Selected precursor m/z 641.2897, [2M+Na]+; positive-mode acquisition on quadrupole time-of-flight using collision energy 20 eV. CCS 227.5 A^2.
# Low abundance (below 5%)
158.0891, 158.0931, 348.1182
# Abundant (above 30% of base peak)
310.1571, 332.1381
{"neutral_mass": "309.1489", "formula": "C15H20FN3O3", "fragments": "332.1381 C15H20FN3NaO3+; 158.0931 C6H12N3O2+", "groups": "amide, methoxy, urea, benzene ring, pyrrolidine, aryl fluoride", "smiles": "COc1ccc(C(C)NC(=O)N2CCC(C(N)=O)C2)cc1F"}
